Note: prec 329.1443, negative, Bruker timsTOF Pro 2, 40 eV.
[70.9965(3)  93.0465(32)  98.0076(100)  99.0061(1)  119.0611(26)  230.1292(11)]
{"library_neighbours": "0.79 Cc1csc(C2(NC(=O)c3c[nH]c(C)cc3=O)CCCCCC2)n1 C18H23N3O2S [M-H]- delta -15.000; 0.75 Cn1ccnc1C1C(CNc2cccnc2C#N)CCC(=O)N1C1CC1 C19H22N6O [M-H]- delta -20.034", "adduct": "[M-H]-", "neutral_mass": "330.1514", "formula": "C17H22N4OS", "smiles": "Cc1csc(C2(NC(=O)C3CCc4[nH]cnc4C3)CCCC2)n1"}
